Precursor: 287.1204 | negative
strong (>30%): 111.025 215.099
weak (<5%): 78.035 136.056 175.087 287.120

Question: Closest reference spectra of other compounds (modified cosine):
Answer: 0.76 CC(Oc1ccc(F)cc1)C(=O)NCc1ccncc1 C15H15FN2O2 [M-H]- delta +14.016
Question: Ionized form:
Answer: [M-H]-
Question: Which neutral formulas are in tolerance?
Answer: C16H17FN2O2 (+0.9 ppm), C13H21ClF4 (+3.1 ppm), C15H22ClFO2 (-5.4 ppm), C10H22ClFN2O4 (+8.5 ppm); 27 CHNOPSFCl formulas within 10 ppm
Question: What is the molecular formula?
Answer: C16H17FN2O2
Question: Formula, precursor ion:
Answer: C16H16FN2O2-
Question: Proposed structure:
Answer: CC(Oc1cccc(F)c1)C(=O)NC(C)c1ccncc1
Question: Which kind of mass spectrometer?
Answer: Bruker timsTOF Pro 2
Question: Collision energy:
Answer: 20 eV
Question: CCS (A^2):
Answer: 167.1
